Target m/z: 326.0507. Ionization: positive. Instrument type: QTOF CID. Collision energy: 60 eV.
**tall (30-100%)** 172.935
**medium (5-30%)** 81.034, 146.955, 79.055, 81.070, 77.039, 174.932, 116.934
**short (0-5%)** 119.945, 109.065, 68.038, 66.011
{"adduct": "[M+H]+", "neutral_mass": "325.0426", "precursor_ion": "C13H17BrN3O2+", "fragments": "172.935 C4H2BrN2O+; 146.955 C3H4BrN2+; 109.065 C7H9O+; 81.070 C6H9+; 81.034 C5H5O+; 79.055 C6H7+; 77.039 C6H5+", "formula": "C13H16BrN3O2", "rdbe": "7", "groups": "amide, furan, pyrazole, aryl bromide", "smiles": "CCn1ncc(Br)c1C(=O)NC(C)Cc1ccco1"}
